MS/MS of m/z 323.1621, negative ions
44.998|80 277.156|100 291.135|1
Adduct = [M+HCOO]-
Formula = C15H22N2O3
Fragments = 277.156 C15H21N2O3-
Smiles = Cc1coc(C)c1C(=O)NCC(=O)NC1CCCCC1
Name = N-cyclohexyl-2-[(2,4-dimethylfuran-3-yl)formamido]acetamide
Instrument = Orbitrap ID-X
Collision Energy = 15% (normalized)
